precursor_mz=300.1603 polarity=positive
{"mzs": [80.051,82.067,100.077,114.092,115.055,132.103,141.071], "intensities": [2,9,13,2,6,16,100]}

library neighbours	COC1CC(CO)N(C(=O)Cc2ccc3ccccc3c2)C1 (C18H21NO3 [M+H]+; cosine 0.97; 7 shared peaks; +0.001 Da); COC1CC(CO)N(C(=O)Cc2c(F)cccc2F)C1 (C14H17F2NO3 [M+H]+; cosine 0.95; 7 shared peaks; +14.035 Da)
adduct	[M+H]+
neutral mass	299.1521
formula	C18H21NO3
fragments	141.071 C11H9+; 132.103 C6H14NO2+; 100.077 C5H10NO+
groups	amide, alcohol, methoxy, benzene ring, pyrrolidine
smiles	COC1CC(CO)N(C(=O)Cc2cccc3ccccc23)C1
instrument	Bruker timsTOF Pro 2
collision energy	40 eV
ccs	168.9
